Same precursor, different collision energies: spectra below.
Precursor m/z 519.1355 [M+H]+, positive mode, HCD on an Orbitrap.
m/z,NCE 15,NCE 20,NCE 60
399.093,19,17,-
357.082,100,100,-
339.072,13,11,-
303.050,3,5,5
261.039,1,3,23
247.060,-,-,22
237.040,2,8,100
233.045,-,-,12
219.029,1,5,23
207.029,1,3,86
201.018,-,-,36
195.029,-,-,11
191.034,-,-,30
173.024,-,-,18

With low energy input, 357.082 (C15H17O10+) is the prominent product ion; with high energy input, 237.040 (C11H9O6+) is.
fragments: 399.093 C17H19O11+; 357.082 C15H17O10+; 339.072 C15H15O9+; 261.039 C13H9O6+; 237.040 C11H9O6+; 233.045 C12H9O5+; 219.029 C11H7O5+; 207.029 C10H7O5+
formula: C21H26O15
class: Coumarin glycosides
smiles: O=c1ccc2c(O)c(C3OC(CO)C(O)C(O)C3O)c(O)c(OC3OC(CO)C(O)C(O)C3O)c2o1
